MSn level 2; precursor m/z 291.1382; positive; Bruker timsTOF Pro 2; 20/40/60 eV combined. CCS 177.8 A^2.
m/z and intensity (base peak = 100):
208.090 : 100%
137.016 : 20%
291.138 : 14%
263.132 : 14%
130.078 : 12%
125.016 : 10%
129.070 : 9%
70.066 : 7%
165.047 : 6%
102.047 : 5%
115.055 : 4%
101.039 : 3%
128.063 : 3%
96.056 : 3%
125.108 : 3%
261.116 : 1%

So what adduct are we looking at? [M+H]+. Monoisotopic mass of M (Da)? 290.1298. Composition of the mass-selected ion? C15H20ClN4+. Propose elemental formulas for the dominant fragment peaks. 208.090 C12H15ClN+, 137.016 C8H6Cl+, 130.078 C10H10+. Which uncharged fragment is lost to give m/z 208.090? C3H5N3. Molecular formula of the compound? C15H19ClN4. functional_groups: tertiary amine, benzene ring, piperidine, aryl chloride. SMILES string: C1CC(c2ccc(Cl)cc2)CCN1Cc1cnnn1C.
